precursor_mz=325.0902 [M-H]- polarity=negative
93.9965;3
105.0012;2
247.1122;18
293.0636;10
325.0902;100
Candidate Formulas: C11H22N2O5S2 (+1.4 ppm), C16H16F2O5 (+2.7 ppm), C14H21F3OS2 (-3.4 ppm); 36 CHNOPSFCl formulas within 5 ppm
Formula: C11H22N2O5S2
Fragments: 293.0636 C10H17N2O4S2-, 247.1122 C10H19N2O3S-
Smiles: COC1(CNS(=O)(=O)C2CC2)CCN(S(C)(=O)=O)CC1
Instrument: Orbitrap ID-X
Collision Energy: NCE 20
